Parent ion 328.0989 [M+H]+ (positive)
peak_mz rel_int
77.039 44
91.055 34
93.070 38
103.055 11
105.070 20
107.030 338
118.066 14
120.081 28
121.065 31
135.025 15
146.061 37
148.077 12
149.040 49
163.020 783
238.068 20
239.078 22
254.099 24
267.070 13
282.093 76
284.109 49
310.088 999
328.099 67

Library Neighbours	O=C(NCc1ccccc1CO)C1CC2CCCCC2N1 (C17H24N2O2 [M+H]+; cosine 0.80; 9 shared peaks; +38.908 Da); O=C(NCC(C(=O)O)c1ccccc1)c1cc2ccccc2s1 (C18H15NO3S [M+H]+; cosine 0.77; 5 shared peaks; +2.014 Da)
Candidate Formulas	C13H24Cl2NO2P (-1.7 ppm), C18H14FNO4 (+2.9 ppm), C16H19F2NS2 (-3.3 ppm); 64 CHNOPSFCl formulas within 10 ppm
Formula	C18H14FNO4
Smiles	Cc1cc(C)c(C(=O)O)cc1NC(=O)c1cc2cccc(F)c2o1
Name	5-(7-fluoro-1-benzofuran-2-amido)-2,4-dimethylbenzoic acid
Instrument	Bruker timsTOF Pro 2
Collision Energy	20/40/60 eV combined
Ccs	179.2
